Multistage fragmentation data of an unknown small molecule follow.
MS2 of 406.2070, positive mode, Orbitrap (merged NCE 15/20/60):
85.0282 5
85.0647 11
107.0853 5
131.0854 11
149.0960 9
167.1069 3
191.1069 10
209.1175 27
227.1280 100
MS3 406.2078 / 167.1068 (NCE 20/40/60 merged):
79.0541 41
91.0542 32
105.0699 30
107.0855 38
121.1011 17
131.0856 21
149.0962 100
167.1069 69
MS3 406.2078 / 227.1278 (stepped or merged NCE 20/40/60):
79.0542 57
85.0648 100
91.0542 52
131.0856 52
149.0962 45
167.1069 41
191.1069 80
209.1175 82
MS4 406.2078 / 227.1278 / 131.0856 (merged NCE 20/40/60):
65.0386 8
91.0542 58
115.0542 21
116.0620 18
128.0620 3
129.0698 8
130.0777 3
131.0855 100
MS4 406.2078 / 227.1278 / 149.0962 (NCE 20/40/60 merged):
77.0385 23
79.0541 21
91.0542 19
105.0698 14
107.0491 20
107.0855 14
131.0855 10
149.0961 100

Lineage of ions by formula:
C18H32NO9+, minus C8H17NO7 gives C10H15O2+
C18H32NO9+, minus C6H13NO5 gives C12H19O4+, minus C2H8O4 gives C10H11+
C18H32NO9+, minus C6H13NO5 gives C12H19O4+, minus C2H6O3 gives C10H13O+
Precursor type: [M+NH4]+. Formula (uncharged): C18H28O9. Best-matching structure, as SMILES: O=C(O)CC1CCC(=O)C1CC=CCCOC1OC(CO)C(O)C(O)C1O. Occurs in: Solanum tuberosum, Origanum vulgare, Origanum dictamnus, Breynia vitis-idaea and others.
